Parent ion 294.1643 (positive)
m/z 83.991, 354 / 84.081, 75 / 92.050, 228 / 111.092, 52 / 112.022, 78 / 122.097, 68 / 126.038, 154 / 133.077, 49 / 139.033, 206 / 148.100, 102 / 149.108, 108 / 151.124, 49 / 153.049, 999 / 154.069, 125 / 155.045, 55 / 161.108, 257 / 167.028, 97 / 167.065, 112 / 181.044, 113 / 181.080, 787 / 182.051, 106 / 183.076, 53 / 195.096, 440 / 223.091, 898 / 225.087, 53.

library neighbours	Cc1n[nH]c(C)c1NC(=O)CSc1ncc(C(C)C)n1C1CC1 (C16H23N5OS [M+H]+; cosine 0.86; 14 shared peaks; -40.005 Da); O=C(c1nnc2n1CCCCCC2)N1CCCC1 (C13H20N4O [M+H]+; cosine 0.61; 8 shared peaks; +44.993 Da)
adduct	[M+H]+
candidate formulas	C10H18F3N7 (-1.9 ppm), C15H23N3OS (+2.9 ppm), C12H27N3OS2 (-8.6 ppm), C16H24NO2P (+8.7 ppm); 17 CHNOPSFCl formulas within 10 ppm
formula	C15H23N3OS
fragments	223.091 C11H15N2OS+, 195.096 C10H15N2S+, 181.080 C9H13N2S+, 153.049 C7H9N2S+, 83.991 C3H2NS+
smiles	CC(C)c1cnc(SCC(=O)N(C)C2CC2)n1C1CC1
name	N-cyclopropyl-2-{[1-cyclopropyl-5-(propan-2-yl)-1H-imidazol-2-yl]sulfanyl}-N-methylacetamide
instrument	Bruker timsTOF Pro 2
collision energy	40 eV
ccs	170.8
